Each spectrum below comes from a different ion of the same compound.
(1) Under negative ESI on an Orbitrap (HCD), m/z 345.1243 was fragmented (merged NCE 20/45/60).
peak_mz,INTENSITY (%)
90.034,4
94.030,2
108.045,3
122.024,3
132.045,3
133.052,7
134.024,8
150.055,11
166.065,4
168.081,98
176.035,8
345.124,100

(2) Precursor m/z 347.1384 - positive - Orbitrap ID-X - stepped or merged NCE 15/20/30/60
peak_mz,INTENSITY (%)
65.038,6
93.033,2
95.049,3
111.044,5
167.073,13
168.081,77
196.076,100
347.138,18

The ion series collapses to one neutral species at 346.1316 from 345.1243 as [M-H]-, 346.1311 from 347.1384 as [M+H]+.
FORMULA	C21H18N2O3
FRAGMENTS	from the [M+H]+ precursor, 196.076 C13H10NO+, 168.081 C12H10N+, 167.073 C12H9N+, 65.038 C5H5+
SMILES	CC(=O)Nc1cccc(OC(=O)N(c2ccccc2)c2ccccc2)c1
